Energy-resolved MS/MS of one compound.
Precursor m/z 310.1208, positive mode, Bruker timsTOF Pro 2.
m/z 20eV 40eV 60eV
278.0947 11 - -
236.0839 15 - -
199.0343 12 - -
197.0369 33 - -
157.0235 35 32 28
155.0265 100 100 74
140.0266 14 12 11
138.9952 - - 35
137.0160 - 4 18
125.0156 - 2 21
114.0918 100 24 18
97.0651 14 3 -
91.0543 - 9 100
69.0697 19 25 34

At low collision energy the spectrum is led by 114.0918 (C6H12NO+); at high energy, 91.0543 (C7H7+) takes over.
adduct: [M+H]+
fragments: 278.0947 C15H17ClNO2+, 236.0839 C13H15ClNO+, 197.0369 C10H10ClO2+, 155.0265 C8H8ClO+, 140.0266 C7H7ClN+, 137.0160 C8H6Cl+, 125.0156 C7H6Cl+, 114.0918 C6H12NO+
formula: C16H20ClNO3
smiles: c1cc(Cl)ccc1C(CC(=O)OC)NC(=O)C1CCCC1
